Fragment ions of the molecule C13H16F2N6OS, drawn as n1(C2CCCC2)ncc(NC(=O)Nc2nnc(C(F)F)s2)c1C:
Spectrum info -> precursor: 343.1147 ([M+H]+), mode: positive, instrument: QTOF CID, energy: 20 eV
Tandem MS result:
{98.0718 / 6, 124.0510 / 24, 152.0095 / 7, 166.1344 / 55, 192.1141 / 100, 275.0530 / 17, 343.1154 / 67}
CCS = 183.2
